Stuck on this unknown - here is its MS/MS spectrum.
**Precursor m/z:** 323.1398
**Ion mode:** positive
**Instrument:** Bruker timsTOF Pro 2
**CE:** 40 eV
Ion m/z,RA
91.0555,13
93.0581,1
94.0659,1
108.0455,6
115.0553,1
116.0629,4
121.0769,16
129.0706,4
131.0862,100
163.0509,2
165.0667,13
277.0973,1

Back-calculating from [M+H]+, 323.1398 - 1.0073 yields a neutral mass of 322.1325 Da.
Against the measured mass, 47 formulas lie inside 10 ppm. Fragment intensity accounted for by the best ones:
C12H18N8OS +0.3 ppm, 99%
C19H18N2O3 +2.4 ppm, 100%
C14H19ClN6O +5.1 ppm, 100%
C13H19N6O2P +5.6 ppm, 100%
C12H15FN8O2 +7.2 ppm, 100%
Tie-break: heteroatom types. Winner C19H18N2O3 (+2.4 ppm, RDBE 12); runner-up C14H19ClN6O needs more element kinds.
Main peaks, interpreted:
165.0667 C8H9N2O2+, loss of C11H10O
131.0862 C10H11+, loss of C9H8N2O3
129.0706 C10H9+, loss of C9H10N2O3
121.0769 C7H9N2+, loss of C12H10O3
116.0629 C9H8+, loss of C10H11N2O3
108.0455 C6H6NO+, loss of C13H13NO2
91.0555 C7H7+, loss of C12H12N2O3; benzyl/tropylium
The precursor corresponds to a C19H18N2O3 species with structure Cn1c(=O)oc2cc(NC(=O)C3CCCc4ccccc43)ccc21.
